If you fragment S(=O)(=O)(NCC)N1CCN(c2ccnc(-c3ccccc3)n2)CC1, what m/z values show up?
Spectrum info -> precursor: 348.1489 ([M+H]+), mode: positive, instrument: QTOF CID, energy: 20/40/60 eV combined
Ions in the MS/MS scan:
(348.150, 100) <C16H22N5O2S+>
(241.145, 74) <C14H17N4+>
(239.130, 5) <C14H15N4+>
(212.118, 8) <C13H14N3+>
(198.103, 22) <C12H12N3+>
(185.095, 15)
(184.087, 10) <C11H10N3+>
(172.088, 3) <C10H10N3+>
(171.090, 3)
(170.084, 2)
(156.068, 21) <C10H8N2+>
(155.061, 6) <C10H7N2+>
(129.058, 4)
(104.050, 2)
Collision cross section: 182.7
